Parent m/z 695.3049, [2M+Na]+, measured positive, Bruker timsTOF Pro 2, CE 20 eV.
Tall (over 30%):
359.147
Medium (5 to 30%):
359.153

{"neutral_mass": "336.1586", "formula": "C19H20N4O2", "precursor_ion": "C38H40N8NaO4+"}
